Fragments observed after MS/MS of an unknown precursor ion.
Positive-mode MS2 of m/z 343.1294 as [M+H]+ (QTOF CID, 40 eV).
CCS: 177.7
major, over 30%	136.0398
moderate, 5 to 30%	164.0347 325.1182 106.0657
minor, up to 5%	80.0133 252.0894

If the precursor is [M+H]+, then M = 343.1294 - 1.0073 = 342.1221 Da.
76 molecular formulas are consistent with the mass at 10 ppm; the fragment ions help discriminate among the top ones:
C11H18N8O3S -0.4 ppm, 100%
C18H18N2O5 +1.6 ppm, 100%
C15H19FN2O6 -1.7 ppm, 100%
C12H19N6O4P +4.6 ppm, 100%
C16H15FN6O2 -5.6 ppm, 100%
Tied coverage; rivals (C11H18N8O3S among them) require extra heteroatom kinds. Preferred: C18H18N2O5, +1.6 ppm, RDBE 11.
Fragment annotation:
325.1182 C18H17N2O4+, loss of water (H2O)
164.0347 C8H6NO3+, loss of C10H13NO2
136.0398 C7H6NO2+, loss of C11H13NO3
106.0657 C7H8N+, loss of C11H11NO5
80.0133 C4H2NO+, loss of C14H17NO4
Which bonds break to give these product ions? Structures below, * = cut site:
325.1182 *C(=O)C(C)Cc1ccc(NC(=O)c2ccc3c(n2)OCCO3)cc1
164.0347 *C(=O)c1ccc2c(n1)OCCO2
136.0398 *c1ccc2c(n1)OCCO2
106.0657 *Cc1ccc(N*)cc1
Formula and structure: C18H18N2O5; CC(Cc1ccc(NC(=O)c2ccc3c(n2)OCCO3)cc1)C(=O)O
